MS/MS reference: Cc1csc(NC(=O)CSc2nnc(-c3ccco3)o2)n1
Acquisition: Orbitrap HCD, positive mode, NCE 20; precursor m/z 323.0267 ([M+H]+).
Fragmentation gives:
95.0126[63]
113.0166[9] [C4H5N2S+]
115.0322[100] [C4H7N2S+]
127.0323[4] [C5H7N2S+]
141.0115[11] [C5H5N2OS+]
149.0344[41]
155.0271[26] [C6H7N2OS+]
159.0043[4] [C5H7N2S2+]
183.0222[4] [C7H7N2O2S+]
186.9993[38] [C6H7N2OS2+]
207.0222[7]
209.0014[20] [C8H5N2O3S+]
211.0171[37] [C8H7N2O3S+]
230.0053[6]
305.0160[4] [C12H9N4O2S2+]
323.0265[99] [C12H11N4O3S2+]
